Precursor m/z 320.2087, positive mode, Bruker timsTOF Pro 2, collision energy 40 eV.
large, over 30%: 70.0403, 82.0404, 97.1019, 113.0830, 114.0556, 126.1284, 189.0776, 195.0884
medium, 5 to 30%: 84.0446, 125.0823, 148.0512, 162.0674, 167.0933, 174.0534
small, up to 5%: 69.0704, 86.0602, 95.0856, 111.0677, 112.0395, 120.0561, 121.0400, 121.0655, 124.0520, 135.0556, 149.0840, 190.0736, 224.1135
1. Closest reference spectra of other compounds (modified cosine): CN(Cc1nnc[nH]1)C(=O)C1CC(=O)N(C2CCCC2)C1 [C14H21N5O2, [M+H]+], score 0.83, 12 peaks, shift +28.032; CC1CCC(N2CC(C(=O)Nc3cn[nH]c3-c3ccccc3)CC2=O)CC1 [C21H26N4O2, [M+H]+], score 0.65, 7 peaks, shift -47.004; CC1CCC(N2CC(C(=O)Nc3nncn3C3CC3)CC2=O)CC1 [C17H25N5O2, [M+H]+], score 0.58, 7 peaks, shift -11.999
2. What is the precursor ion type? [M+H]+
3. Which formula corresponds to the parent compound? C16H25N5O2
4. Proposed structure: CC1CCC(N2CC(C(=O)N(C)Cc3nnc[nH]3)CC2=O)CC1
